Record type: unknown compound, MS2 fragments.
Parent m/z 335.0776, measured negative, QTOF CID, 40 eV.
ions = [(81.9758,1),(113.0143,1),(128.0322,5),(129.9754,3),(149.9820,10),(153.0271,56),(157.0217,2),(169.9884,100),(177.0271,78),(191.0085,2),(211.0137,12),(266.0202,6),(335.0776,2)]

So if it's [M-H]-, the molecule itself is 335.0776 + 1.0073 = 336.0849 Da.
95 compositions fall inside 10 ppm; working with C15H14F2N4OS (-2.3 ppm; RDBE 10).
The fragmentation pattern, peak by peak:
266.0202 C11H6F2N3OS-, loss of C4H7N
211.0137 C9H5F2N2S-, loss of C6H8N2O
128.0322 C6H4F2N-, loss of C9H9N3OS
Proposed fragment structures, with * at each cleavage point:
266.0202 *CNC(=O)c1csc(Nc2cc(F)cc(F)c2)n1
211.0137 *c1csc(Nc2cc(F)cc(F)c2)n1
128.0322 *Nc1cc(F)cc(F)c1
Identification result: N-(2-cyano-2,2-dimethylethyl)-2-[(3,5-difluorophenyl)amino]-1,3-thiazole-4-carboxamide (C15H14F2N4OS) with SMILES CC(C)(C#N)CNC(=O)c1csc(Nc2cc(F)cc(F)c2)n1.
